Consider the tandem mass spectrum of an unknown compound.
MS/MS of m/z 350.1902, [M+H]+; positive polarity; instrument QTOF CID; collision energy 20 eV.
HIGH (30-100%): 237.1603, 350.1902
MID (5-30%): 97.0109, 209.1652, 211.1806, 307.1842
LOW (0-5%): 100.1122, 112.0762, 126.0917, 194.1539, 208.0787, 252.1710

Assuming [M+H]+, what neutral mass results? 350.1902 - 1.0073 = 349.1829 Da.
Accurate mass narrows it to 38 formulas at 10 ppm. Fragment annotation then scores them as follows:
C18H27N3O2S +1.5 ppm, 100%
C15H28FN3O3S -1.8 ppm, 99%
C15H25F2N3O4 +4.6 ppm, 92%
C11H24FN9OS +5.9 ppm, 100%
Tied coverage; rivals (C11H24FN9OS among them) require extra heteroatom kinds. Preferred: C18H27N3O2S, +1.5 ppm, RDBE 7.
How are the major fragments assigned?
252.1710 C13H22N3O2+, loss of C5H6S
237.1603 C13H21N2O2+, loss of C5H7NS
211.1806 C12H23N2O+, loss of C6H5NOS
209.1652 C12H21N2O+, loss of C6H7NOS
194.1539 C12H20NO+, loss of C6H8N2OS
126.0917 C7H12NO+, loss of C11H16N2OS
97.0109 C5H5S+, loss of C13H23N3O2
Rough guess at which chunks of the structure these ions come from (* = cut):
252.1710 *NC(=O)N1CCC(C(=O)N2CCC(C)CC2)CC1
237.1603 *C(=O)N1CCC(C(=O)N2CCC(C)CC2)CC1
211.1806 *N1CCC(C(=O)N2CCC(C)CC2)CC1
209.1652 *N1CCC(C(=O)N2CCC(C)CC2)CC1
The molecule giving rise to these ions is c1cc(CNC(=O)N2CCC(C(=O)N3CCC(C)CC3)CC2)cs1 (C18H27N3O2S).
